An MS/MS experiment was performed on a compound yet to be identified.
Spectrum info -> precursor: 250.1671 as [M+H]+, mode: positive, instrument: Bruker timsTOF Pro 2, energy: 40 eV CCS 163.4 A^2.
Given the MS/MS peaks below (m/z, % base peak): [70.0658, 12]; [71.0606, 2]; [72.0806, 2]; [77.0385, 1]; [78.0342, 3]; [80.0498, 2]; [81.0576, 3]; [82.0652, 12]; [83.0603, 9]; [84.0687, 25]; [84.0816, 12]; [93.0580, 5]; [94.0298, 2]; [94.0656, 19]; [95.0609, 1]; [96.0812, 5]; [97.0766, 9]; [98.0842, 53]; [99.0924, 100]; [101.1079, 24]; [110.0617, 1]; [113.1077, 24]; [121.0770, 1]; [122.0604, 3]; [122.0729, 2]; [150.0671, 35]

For [M+H]+ the neutral molecule weighs 250.1671 - 1.0073 = 249.1598.
Formula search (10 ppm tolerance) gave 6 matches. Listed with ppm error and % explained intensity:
C9H20FN5O2 -1.1 ppm, 81%
C10H24N3O2P -3.2 ppm, 81%
C12H19N5O +3.5 ppm, 100%
C11H24ClN3O -3.9 ppm, 69%
Chosen: C12H19N5O. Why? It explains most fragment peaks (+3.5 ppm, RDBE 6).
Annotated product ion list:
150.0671 C7H8N3O+, loss of C5H12N2
113.1077 C6H13N2+, loss of C6H7N3O
101.1079 C5H13N2+, loss of C7H7N3O
99.0924 C5H11N2+, loss of C7H9N3O
98.0842 C5H10N2+, loss of C7H10N3O
94.0656 C6H8N+, loss of C6H12N4O
84.0687 C4H8N2+, loss of C8H12N3O
82.0652 C5H8N+, loss of C7H12N4O
70.0658 C4H8N+, loss of C8H12N4O
The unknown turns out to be 2-(4-cyclopropyl-1H-1,2,3-triazol-1-yl)-1-(3-methylpiperazin-1-yl)ethan-1-one; its formula is C12H19N5O and its SMILES is CC1CN(C(=O)Cn2cc(C3CC3)nn2)CCN1.
